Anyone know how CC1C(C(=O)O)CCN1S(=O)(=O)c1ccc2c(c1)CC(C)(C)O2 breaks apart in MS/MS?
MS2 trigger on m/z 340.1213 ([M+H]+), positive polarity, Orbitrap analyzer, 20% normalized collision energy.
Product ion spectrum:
340.1211[20] "C16H22NO5S+"
322.1107[12] "C16H20NO4S+"
242.1539[16]
211.0423[100] "C10H11O3S+"
163.0753[4]
128.0703[11] "C6H10NO2+"
112.0755[74] "C6H10NO+"
